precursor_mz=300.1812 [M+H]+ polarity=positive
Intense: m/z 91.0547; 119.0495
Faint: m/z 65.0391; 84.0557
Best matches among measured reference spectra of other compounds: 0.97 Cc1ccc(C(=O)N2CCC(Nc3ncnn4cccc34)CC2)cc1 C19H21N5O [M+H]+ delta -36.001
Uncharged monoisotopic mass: 299.1746
Which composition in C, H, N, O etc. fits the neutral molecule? C16H21N5O
Major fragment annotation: 119.0495 C8H7O+, 91.0547 C7H7+, 65.0391 C5H5+
Detected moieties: amide, tertiary amine, benzene ring, piperazine
Any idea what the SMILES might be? Cc1ccc(C(=O)N2CCN(Cc3cnnn3C)CC2)cc1
What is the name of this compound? 1-[(1-methyl-1H-1,2,3-triazol-5-yl)methyl]-4-(4-methylbenzoyl)piperazine
MS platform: Bruker timsTOF Pro 2
CE: 60 eV
Collision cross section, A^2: 181.8
